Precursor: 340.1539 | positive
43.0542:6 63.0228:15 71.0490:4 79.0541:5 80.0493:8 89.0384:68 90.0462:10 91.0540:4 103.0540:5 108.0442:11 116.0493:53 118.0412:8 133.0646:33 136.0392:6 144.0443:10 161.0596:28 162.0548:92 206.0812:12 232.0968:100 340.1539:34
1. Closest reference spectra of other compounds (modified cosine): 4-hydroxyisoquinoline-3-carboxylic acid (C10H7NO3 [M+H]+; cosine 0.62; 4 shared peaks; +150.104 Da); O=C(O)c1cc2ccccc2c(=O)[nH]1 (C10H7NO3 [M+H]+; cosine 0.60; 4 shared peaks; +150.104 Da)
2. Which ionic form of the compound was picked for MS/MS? [M+H]+
3. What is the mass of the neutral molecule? 339.1471
4. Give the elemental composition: C20H21NO4
5. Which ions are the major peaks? 232.0968 C13H14NO3+, 162.0548 C9H8NO2+, 133.0646 C9H9O+, 116.0493 C8H6N+, 89.0384 C7H5+
6. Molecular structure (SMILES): CCCC(=O)Nc1ccc2c(c1)C(=O)CC(c1ccc(OC)cc1)O2
7. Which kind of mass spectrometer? Orbitrap ID-X, MSn scans merged into one pseudo-MS2
8. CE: merged NCE 20/30/40/60
